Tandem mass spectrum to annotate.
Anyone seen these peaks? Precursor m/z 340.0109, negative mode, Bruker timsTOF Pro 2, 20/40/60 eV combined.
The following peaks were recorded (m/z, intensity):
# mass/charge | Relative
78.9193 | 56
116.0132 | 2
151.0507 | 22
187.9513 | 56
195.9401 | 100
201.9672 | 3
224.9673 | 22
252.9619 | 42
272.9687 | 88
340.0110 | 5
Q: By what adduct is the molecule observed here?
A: [M-H]-
Q: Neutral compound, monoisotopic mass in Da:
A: 341.0175
Q: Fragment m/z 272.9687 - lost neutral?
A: C4H5N
Q: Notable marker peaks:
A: 78.9193 = bromide
Q: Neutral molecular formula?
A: C13H13BrFN3O2
Q: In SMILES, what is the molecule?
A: CC(CC#N)N(C)C(=O)C(=O)Nc1cc(Br)ccc1F
